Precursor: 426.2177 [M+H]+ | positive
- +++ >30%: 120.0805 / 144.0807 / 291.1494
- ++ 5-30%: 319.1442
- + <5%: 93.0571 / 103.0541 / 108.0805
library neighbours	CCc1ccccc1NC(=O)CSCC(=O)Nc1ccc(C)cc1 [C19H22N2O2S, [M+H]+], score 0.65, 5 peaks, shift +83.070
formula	C27H27N3O2
precursor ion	C27H28N3O2+
rdbe	16
class	Carboxylic acids and derivatives / Amino acids, peptides, and analogues
smiles	c1(CC(=O)NC(Cc2ccccc2)C(=O)N(C)c2ccccc2)c(C)[nH]c2ccccc12
name	pf74
instrument	Orbitrap ID-X
collision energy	NCE 15/20/60 merged
